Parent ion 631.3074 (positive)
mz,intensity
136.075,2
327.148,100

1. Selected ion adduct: [2M+Na]+
2. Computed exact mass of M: 304.1587
3. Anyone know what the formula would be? C17H21FN2O2
4. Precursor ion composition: C34H42F2N4NaO4+
5. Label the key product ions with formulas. 327.148 C17H21FN2NaO2+
6. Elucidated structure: O=C(NCC1(c2ccc(F)cc2)CC1)NC1CC2CCC1O2
7. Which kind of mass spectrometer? Bruker timsTOF Pro 2
8. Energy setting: 60 eV
9. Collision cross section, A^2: 242.1
